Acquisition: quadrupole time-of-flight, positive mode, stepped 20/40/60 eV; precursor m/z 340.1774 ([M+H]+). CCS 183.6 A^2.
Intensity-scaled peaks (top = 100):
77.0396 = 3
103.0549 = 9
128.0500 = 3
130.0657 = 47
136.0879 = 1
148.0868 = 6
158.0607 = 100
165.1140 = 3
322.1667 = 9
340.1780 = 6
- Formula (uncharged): C18H21N5O2
- Predicted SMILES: Cn1ccc2c(C(=O)NCC3CC(c4nnc[nH]4)CC3O)cccc21
